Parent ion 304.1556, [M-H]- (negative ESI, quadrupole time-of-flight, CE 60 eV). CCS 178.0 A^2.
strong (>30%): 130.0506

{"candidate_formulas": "C17H23NO4 (+0.6 ppm), C12H24ClN5O2 (+3.4 ppm), C11H24N5O3P (+3.9 ppm), C8H22F3N7S (+6.3 ppm); 18 CHNOPSFCl formulas within 10 ppm", "formula": "C17H23NO4", "fragments": "130.0506 C5H8NO3-", "groups": "carboxylic acid, amide, benzene ring, morpholine", "smiles": "CCc1ccc(C(C)CC(=O)N2CCOC(C(=O)O)C2)cc1"}
